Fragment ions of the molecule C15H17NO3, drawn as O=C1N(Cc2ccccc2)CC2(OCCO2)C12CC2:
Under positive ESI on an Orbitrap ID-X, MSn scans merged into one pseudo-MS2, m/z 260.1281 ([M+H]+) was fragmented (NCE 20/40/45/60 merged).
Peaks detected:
91.0540 <100>,
260.1281 <75>,
65.0385 <45>,
114.0548 <24>,
182.0811 <20>,
73.0283 <11>,
42.0338 <9>,
63.0228 <5>,
51.0229 <5>,
216.1021 <3>
